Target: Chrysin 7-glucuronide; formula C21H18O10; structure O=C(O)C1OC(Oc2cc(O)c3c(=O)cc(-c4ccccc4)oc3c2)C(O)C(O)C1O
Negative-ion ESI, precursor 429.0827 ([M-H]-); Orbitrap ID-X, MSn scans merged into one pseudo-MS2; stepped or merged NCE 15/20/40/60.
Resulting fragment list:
44.9980	95	CHO2-
55.0187	140	C3H3O-
57.0344	193	C3H5O-
59.0136	169	C2H3O2-
63.0238	344
65.0031	146	C4HO-
71.0136	102	C3H3O2-
85.0293	642	C4H5O2-
103.0035	65	C3H3O4-
113.0242	804	C5H5O3-
119.0501	70	C8H7O-
143.0501	120
175.0246	504	C6H7O6-
209.0603	88	C14H9O2-
253.0498	999	C15H9O4-
429.0815	348	C21H17O10-
